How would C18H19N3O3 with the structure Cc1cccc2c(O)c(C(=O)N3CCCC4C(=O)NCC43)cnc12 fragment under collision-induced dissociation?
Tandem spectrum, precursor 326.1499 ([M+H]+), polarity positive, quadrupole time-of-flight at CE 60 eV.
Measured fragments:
MID at m/z 77.0394 [C6H5+]	128.0498 [C9H6N+]	141.1031 [C7H13N2O+]	142.0652 [C10H8N+].
HIGH at m/z 103.0547	130.0658 [C9H8N+]	158.0605 [C10H8NO+]	186.0555 [C11H8NO2+].
